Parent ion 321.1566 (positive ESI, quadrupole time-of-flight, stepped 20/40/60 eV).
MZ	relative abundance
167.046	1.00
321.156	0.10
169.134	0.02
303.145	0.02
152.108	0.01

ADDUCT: [M+H]+
FORMULA: C15H20N4O4
FRAGMENTS: 167.046 C7H7N2O3+
SMILES: COc1ncnc(OC)c1C(=O)NCC1CC(=O)N(C2CC2)C1
NAME: N-[(1-cyclopropyl-5-oxopyrrolidin-3-yl)methyl]-4,6-dimethoxypyrimidine-5-carboxamide
